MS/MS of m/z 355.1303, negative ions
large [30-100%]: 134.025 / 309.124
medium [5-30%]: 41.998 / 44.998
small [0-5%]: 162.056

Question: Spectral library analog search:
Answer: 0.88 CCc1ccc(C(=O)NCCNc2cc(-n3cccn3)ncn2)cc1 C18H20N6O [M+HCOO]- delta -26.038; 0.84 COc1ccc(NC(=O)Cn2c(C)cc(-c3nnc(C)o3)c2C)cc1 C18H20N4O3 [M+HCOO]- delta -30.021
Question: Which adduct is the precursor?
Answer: [M+HCOO]-
Question: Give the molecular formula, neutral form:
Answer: C18H18N2O3
Question: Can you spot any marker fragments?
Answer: 41.998 = cyanate
Question: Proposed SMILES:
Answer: Cc1cc(C)cc(NC(=O)CCn2c(=O)oc3ccccc32)c1
Question: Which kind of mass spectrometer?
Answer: Orbitrap ID-X, MSn scans merged into one pseudo-MS2
Question: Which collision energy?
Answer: NCE 15/20/40/60 merged
